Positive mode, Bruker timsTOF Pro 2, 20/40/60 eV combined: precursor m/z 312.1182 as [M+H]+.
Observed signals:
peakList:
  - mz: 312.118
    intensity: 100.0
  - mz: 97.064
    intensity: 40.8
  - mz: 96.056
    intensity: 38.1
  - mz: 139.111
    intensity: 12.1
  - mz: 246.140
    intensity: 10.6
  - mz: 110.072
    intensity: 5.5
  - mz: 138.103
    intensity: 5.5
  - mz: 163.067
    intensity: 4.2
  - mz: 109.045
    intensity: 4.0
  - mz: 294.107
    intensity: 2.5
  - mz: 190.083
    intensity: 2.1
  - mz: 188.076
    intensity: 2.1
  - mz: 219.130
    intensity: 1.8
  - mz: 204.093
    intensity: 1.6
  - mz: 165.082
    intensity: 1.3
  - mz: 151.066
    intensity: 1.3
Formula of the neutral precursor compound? C14H18FN3O2S
Structural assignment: CCCCc1cc(NS(=O)(=O)c2cc(C)cc(F)c2)[nH]n1
